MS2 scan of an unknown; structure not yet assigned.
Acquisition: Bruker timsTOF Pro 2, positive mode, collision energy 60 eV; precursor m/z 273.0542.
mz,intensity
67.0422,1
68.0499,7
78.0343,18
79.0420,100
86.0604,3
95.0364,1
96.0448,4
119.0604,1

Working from [M+H]+: M = 273.0542 - 1.0073 = 272.0469 Da.
formula_candidates=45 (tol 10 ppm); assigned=C10H12N2O5S; error=+0.8 ppm; rdbe=6
How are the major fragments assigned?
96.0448 C5H6NO+, loss of C5H7NO4S
86.0604 C4H8NO+, loss of C6H5NO4S
79.0420 C5H5N+, loss of C5H8NO5S
78.0343 C5H4N+, loss of C5H9NO5S
68.0499 C4H6N+, loss of C6H7NO5S
Which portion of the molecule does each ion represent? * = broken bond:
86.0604 *C1CC(O)CN1*
79.0420 *c1cccnc1
78.0343 *c1cccnc1
Conclusion: (2R,4R)-4-hydroxy-1-(pyridine-3-sulfonyl)pyrrolidine-2-carboxylic acid, C10H12N2O5S, O=C(O)C1CC(O)CN1S(=O)(=O)c1cccnc1.
